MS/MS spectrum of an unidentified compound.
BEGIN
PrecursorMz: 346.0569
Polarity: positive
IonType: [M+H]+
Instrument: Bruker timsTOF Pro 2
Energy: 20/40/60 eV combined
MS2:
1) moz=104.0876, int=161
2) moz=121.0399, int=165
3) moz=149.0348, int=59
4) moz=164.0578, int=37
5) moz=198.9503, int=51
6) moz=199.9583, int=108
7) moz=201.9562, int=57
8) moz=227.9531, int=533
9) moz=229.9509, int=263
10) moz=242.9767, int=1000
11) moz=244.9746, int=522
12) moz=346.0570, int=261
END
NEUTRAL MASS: 345.0488
PRECURSOR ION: C13H18BrFN3O2+
FRAGMENTS: 242.9767 C8H8BrN2O2+; 227.9531 C7H5BrN2O2+; 104.0876 C5H11FN+
FORMULA: C13H17BrFN3O2
RDBE: 6
GROUPS: methoxy; urea; pyridine; pyrrolidine; aryl bromide
SMILES: COc1ncc(NC(=O)N2CCC(CF)C2)c(C)c1Br
